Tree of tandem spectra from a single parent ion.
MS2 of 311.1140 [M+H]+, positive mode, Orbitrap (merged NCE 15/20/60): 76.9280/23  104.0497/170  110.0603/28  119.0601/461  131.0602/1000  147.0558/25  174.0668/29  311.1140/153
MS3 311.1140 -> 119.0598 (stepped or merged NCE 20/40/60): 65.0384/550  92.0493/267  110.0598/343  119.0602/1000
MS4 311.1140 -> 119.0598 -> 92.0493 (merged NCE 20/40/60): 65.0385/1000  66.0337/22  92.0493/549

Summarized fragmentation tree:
C16H15N4O3+ -(C9H8N2O3)-> C7H7N2+ -(CHN)-> C6H6N+
formula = C16H14N4O3
smiles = O=C(NCc1cnn2ccccc12)Nc1ccc2c(c1)OCO2
